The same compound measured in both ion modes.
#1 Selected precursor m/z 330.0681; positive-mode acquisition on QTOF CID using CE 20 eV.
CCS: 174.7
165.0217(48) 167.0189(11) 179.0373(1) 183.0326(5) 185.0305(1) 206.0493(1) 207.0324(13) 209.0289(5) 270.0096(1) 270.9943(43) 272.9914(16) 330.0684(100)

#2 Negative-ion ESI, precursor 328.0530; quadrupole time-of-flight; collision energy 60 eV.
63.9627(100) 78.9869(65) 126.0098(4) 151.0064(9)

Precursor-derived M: 329.0608 from 330.0681 as [M+H]+, 329.0603 from 328.0530 as [M-H]-.
{"formula": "C13H16ClN3O3S", "fragments": "from the [M-H]- precursor, 151.0064 C7H4ClN2-; 78.9869 CH3O2S-; 63.9627 O2S-", "smiles": "CC(C)NC(=O)CS(=O)(=O)Cc1cn2cc(Cl)ccc2n1"}
